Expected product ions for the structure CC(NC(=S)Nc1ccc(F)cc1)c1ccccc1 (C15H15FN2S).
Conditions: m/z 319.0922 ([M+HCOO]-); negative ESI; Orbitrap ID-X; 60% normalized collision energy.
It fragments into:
44.998:76 90.034:32[C6H4N-] 110.041:999[C6H5FN-] 147.014:77[C8H5NS-]
